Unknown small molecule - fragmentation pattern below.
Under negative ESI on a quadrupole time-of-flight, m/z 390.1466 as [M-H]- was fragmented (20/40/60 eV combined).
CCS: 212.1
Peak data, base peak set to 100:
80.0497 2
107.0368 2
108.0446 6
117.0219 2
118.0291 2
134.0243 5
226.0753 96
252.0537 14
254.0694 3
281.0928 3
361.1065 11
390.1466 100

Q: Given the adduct [M-H]-, what is the neutral mass? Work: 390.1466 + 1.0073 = 391.1539 Da.
Within 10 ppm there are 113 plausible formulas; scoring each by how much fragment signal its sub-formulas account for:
C15H21N9O2S 0.0 ppm, 100%
C19H22FN3O5 -1.2 ppm, 100%
C22H21N3O4 +1.7 ppm, 100%
C20H26NO5P -2.5 ppm, 100%
C12H19F2N9O4 +2.7 ppm, 100%
Candidate C22H21N3O4 preferred (+1.7 ppm, RDBE 14); candidates such as C15H21N9O2S achieve the same coverage only with more heteroatom kinds.
With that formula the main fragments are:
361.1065 C20H15N3O4-, loss of C2H5
226.0753 C13H10N2O2-, loss of C9H10NO2
134.0243 C7H4NO2-, loss of C15H16N2O2
108.0446 C6H6NO-, loss of C16H14N2O3
Proposed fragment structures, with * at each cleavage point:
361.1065 *Oc1ccc(NC(=O)c2ccc(NC(=O)c3ccn(C)c(=O)c3)cc2)cc1
226.0753 *c1ccc(NC(=O)c2ccn(C)c(=O)c2)cc1
134.0243 *C(=O)c1ccn(C)c(=O)c1
108.0446 *c1ccn(C)c(=O)c1
The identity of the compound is c1cc(C(=O)Nc2ccc(C(=O)Nc3ccc(OCC)cc3)cc2)cc(=O)n1C, formula C22H21N3O4.
